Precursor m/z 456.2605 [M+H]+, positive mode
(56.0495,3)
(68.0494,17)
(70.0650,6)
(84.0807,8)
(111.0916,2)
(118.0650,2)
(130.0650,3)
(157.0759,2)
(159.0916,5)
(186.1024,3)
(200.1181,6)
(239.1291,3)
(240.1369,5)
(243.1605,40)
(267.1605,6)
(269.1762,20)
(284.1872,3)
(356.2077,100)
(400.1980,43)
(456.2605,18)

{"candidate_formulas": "C24H33N5O4 (-0.1 ppm), C18H39Cl2N7O2 (-2.2 ppm), C23H36F2N3O2P (+4.2 ppm), C20H41NO8S (-4.5 ppm); 42 CHNOPSFCl formulas within 5 ppm", "formula": "C24H33N5O4", "smiles": "OC(=O)C1CC(N2CCN(c3cc(C)nn3-c3ccccc3)CC2)CN1C(=O)OC(C)(C)C", "instrument": "Orbitrap ID-X, MSn scans merged into one pseudo-MS2", "collision_energy": "stepped or merged NCE 20/30/40/60"}
